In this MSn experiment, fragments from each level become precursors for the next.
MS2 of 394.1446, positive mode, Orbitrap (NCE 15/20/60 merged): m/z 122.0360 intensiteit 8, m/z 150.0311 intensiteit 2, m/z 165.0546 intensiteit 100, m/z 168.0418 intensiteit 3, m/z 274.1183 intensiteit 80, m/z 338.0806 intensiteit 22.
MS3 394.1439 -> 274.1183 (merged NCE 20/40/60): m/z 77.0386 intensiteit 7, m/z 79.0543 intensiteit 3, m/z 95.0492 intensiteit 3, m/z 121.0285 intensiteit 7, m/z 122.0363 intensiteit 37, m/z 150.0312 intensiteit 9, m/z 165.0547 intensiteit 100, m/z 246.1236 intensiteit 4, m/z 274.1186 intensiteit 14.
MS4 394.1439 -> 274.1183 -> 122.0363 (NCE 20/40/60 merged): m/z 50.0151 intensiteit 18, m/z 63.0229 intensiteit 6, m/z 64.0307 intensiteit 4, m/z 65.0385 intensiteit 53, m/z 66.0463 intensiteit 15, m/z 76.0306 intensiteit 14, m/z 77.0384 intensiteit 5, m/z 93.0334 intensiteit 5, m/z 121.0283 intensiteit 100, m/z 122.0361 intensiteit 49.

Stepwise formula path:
C18H24N3O5S+ -(C4H8O2S)-> C14H16N3O3+ -(C7H10N3O)-> C7H6O2+
Question: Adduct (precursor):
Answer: [M+H]+
Question: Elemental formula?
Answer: C18H23N3O5S
Question: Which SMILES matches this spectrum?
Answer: COc1cccc(C(=O)Nc2c3c(nn2C(C)(C)C)CS(=O)(=O)C3)c1OC
